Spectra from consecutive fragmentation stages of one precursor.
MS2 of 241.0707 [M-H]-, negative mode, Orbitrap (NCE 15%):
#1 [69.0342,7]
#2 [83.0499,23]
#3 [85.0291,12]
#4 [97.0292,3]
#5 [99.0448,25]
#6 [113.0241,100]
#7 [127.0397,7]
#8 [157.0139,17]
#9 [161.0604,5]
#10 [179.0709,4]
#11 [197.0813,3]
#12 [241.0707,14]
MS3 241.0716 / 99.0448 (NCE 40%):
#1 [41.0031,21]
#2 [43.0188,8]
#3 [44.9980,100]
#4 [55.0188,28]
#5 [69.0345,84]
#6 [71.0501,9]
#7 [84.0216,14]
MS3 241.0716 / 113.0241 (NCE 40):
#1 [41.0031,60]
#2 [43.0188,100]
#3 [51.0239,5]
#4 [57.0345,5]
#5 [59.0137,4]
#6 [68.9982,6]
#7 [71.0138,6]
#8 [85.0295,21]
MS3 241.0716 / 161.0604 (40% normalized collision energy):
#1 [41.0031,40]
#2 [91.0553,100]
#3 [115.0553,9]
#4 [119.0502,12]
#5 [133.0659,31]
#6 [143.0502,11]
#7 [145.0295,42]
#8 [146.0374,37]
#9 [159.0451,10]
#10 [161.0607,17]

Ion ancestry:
C11H13O6-, minus C6H6O4 gives C5H7O2-
C11H13O6-, minus C6H8O3 gives C5H5O3-
C11H13O6-, minus CH4O4 gives C10H9O2-
{"formula": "C11H14O6", "smiles": "CC=CC1OC2=C(C(=O)OC2(C)O)C(O)C1O", "name": "Massarilactone D"}
